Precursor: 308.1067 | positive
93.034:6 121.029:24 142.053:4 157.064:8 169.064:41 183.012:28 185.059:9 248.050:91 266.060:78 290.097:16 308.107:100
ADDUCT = [M+H]+
CANDIDATE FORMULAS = C14H17N3O3S (+1.2 ppm), C13H19ClFNO4 (+2.5 ppm), C11H21ClF3NOS (+3.2 ppm), C14H17F4NS (-7.7 ppm); 47 CHNOPSFCl formulas within 10 ppm
FORMULA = C14H17N3O3S
RDBE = 8
NAME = 4-methanesulfonyl-N-[1-(propan-2-yl)-1H-pyrazol-3-yl]benzamide
SMILES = n1c(NC(=O)c2ccc(S(C)(=O)=O)cc2)ccn1C(C)C
INSTRUMENT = Bruker timsTOF Pro 2
COLLISION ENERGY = 20/40/60 eV combined
CCS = 179.3
